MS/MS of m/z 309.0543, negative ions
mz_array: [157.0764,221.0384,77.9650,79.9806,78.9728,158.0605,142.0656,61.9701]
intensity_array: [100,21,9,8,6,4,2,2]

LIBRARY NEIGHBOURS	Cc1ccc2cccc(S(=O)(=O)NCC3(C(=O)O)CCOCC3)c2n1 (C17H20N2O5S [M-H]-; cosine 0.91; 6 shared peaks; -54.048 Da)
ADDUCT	[M-H]-
FORMULA	C13H14N2O5S
GROUPS	carboxylic acid; alcohol; sulfonamide; benzene ring; pyridine
SMILES	C(=O)(O)C(O)CNS(=O)(=O)c1ccc(C)c2ncccc12
INSTRUMENT	Orbitrap ID-X
COLLISION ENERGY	NCE 60%
